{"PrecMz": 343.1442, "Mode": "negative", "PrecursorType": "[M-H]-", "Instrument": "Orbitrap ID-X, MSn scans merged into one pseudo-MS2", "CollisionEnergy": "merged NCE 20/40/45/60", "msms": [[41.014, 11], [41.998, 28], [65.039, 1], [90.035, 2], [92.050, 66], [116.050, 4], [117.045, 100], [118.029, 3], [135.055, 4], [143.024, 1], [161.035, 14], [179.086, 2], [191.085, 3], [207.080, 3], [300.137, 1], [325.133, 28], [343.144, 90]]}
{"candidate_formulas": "C15H17FN8O (+1.6 ppm), C22H20N2O2 (-2.9 ppm), C16H25ClN2O4 (+3.5 ppm); 31 CHNOPSFCl formulas within 5 ppm", "formula": "C22H20N2O2", "fragments": "325.133 C22H17N2O-, 161.035 C8H5N2O2-, 117.045 C7H5N2-, 92.050 C6H6N-, 41.998 CNO-", "smiles": "NC(=O)c1ccccc1NC(=O)c1ccccc1CCc1ccccc1"}
